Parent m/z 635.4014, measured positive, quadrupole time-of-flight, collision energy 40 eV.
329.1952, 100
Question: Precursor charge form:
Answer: [2M+Na]+
Question: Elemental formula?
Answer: C16H26N4O2
Question: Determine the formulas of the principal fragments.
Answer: 329.1952 C16H26N4NaO2+
